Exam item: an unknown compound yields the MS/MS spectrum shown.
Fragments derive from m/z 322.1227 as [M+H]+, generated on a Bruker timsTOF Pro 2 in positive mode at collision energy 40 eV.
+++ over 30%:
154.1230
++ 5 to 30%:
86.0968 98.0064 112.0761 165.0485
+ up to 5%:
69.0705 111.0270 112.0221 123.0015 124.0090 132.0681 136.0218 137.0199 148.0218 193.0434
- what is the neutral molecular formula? C15H19N3O3S
- functional_groups: amide; piperidine; thiophene
- Best-matching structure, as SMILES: O=C(CCCn1c(-c2cccs2)noc1=O)N1CCCCC1
